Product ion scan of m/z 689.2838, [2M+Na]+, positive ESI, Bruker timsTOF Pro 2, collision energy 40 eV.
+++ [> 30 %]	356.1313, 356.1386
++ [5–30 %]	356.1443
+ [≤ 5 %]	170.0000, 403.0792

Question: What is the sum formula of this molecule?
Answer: C17H20FN3O3
Question: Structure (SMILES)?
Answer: COc1ccc(F)cc1CN1CCN(C(=O)c2cc(C)no2)CC1
